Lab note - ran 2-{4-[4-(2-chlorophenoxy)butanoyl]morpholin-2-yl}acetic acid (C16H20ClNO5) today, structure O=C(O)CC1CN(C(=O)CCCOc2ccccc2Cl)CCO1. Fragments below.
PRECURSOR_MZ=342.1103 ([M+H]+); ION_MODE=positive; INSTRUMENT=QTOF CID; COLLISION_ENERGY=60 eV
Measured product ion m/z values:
strong (>30%): 85.0295 86.0609 88.0402
medium (5-30%): 70.0300 82.0290 82.0659 84.0448 100.0763 110.0604 111.0008 112.0764 124.0767 128.0715 130.0507 130.0869 141.0111 214.1072
weak (<5%): 69.0352 77.0396 146.0815
Ion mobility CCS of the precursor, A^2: 178.3
